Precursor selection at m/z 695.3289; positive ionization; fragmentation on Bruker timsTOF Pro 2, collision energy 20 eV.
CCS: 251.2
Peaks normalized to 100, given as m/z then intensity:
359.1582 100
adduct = [2M+Na]+
neutral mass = 336.1685
formula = C17H24N2O5
fragments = 359.1582 C17H24N2NaO5+
